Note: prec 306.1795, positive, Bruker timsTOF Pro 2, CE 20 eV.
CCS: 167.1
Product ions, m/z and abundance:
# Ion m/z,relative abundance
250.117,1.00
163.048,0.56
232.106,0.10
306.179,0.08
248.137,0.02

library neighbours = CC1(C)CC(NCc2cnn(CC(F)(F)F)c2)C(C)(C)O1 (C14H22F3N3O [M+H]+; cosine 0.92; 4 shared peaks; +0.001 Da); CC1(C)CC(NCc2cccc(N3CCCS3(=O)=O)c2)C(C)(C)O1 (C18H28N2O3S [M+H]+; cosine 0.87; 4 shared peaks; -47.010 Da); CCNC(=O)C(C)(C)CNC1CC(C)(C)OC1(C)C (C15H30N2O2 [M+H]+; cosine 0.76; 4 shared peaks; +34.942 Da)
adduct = [M+H]+
formula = C14H22F3N3O
groups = secondary amine, pyrazole, trifluoromethyl
smiles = Cn1cc(CNC2CC(C)(C)OC2(C)C)c(C(F)(F)F)n1
